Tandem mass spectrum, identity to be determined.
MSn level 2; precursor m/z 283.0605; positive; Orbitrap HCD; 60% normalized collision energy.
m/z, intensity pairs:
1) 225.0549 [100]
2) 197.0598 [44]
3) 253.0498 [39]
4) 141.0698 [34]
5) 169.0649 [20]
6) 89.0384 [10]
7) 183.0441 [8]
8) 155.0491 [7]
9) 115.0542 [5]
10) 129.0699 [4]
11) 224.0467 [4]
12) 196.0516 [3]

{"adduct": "[M+H]+", "neutral_mass": "282.0528", "precursor_ion": "C16H11O5+", "fragments": "253.0498 C15H9O4+, 225.0549 C14H9O3+, 224.0467 C14H8O3+, 89.0384 C7H5+", "neutral_losses": "CH2O (formaldehyde) to 253.0498", "formula": "C16H10O5", "rdbe": "12", "class": "Isoflavonoids", "np_class": "Shikimates and Phenylpropanoids > Isoflavonoids > Isoflavones", "groups": "phenol, benzene ring", "smiles": "O=c1c(-c2ccc3c(c2)OCO3)coc2cc(O)ccc12", "name": "Pseudobaptigenin"}
